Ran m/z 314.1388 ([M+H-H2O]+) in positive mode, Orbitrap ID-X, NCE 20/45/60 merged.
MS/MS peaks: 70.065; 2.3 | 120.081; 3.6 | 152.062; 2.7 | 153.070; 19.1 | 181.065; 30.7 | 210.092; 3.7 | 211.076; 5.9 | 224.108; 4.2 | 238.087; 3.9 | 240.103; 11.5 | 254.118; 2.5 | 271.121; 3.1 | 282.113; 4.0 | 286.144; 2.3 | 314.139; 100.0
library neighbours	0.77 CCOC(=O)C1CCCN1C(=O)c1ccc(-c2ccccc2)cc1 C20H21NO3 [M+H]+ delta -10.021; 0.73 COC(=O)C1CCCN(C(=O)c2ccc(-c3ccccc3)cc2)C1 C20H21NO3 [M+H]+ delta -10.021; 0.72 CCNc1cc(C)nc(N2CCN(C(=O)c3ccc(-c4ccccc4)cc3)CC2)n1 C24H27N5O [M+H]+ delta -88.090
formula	C18H21NO5
precursor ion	C18H20NO4+
diagnostic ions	70.065 = pyrrolinium (proline/pyrrolidine immonium)
class	Amaryllidaceae alkaloids / Tazettine-type amaryllidaceae alkaloids
np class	Alkaloids; Tyrosine alkaloids
smiles	COC1C=CC23c4cc5c(cc4COC2(O)CN(C)C3C1)OCO5
name	Tazettine
